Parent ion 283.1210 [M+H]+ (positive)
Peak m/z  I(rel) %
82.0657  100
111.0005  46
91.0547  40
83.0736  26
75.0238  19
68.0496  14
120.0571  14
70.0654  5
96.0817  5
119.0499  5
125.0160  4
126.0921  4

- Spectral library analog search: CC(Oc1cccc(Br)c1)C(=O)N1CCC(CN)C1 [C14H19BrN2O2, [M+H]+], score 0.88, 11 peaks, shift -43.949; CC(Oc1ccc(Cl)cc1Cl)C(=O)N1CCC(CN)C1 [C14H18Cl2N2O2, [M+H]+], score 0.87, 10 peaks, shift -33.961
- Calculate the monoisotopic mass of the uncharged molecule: 282.1135
- Which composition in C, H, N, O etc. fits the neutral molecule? C14H19ClN2O2
- Formula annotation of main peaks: 111.0005 C6H4Cl+, 91.0547 C7H7+, 82.0657 C5H8N+
- SMILES: CC(Oc1ccccc1Cl)C(=O)N1CCC(CN)C1
- Instrument: Bruker timsTOF Pro 2
- Which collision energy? 60 eV
- Collision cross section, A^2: 161.1
